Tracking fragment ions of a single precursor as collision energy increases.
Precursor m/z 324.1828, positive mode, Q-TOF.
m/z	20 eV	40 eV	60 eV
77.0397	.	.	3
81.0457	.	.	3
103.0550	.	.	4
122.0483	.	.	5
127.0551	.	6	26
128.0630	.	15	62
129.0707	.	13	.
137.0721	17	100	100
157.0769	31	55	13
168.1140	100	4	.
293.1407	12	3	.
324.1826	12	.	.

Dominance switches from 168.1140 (C8H14N3O+) to 137.0721 (C7H9N2O+) across the collision energy range.
adduct: [M+H]+
fragments: 293.1407 C17H17N4O+; 168.1140 C8H14N3O+; 157.0769 C10H9N2+; 137.0721 C7H9N2O+
formula: C18H21N5O
name: 5-ethyl-N,1-dimethyl-N-[(5-phenyl-1H-pyrazol-3-yl)methyl]-1H-pyrazole-3-carboxamide
smiles: CCc1cc(C(=O)N(C)Cc2cc(-c3ccccc3)[nH]n2)nn1C
